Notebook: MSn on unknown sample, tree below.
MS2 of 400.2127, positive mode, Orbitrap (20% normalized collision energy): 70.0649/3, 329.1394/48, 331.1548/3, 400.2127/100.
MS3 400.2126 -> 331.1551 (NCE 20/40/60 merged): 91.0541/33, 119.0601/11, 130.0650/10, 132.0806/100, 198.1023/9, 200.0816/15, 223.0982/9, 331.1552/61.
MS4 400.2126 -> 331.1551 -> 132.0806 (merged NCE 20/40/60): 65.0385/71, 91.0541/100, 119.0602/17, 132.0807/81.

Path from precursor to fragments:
C24H26N5O+ -(C4H7N)-> C20H19N4O+ -(C11H9N3O)-> C9H10N+
ADDUCT	[M+H]+
FORMULA	C24H25N5O
SMILES	Cc1ccc(-n2ncc3c(=O)n(-c4ccc(CN5CCCC5)cc4)c(C)nc32)cc1
